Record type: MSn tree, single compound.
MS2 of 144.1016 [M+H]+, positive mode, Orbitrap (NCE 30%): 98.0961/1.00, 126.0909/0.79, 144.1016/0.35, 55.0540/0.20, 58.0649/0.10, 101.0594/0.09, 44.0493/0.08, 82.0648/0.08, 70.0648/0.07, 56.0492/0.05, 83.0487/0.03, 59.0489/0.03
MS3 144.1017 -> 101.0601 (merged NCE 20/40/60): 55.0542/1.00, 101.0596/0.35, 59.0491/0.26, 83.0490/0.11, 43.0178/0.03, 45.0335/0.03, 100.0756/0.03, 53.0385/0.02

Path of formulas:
C7H14NO2+ -(C2H5N)-> C5H9O2+
Q: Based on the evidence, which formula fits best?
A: C7H13NO2
Q: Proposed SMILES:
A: C1(C)NCCCC1C(=O)O
